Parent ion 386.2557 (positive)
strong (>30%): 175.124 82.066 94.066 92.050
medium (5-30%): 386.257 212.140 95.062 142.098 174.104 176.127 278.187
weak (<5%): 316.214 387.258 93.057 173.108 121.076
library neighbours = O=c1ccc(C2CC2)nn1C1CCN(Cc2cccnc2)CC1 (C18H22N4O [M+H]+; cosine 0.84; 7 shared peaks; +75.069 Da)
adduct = [M+H]+
formula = C21H31N5O2
precursor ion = C21H32N5O2+
rdbe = 9
smiles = CC(C)C(=O)N1CCC2C(C1)NC(=O)N2C1CCN(Cc2cccnc2)CC1
instrument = Bruker timsTOF Pro 2
collision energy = 40 eV
ccs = 188.3
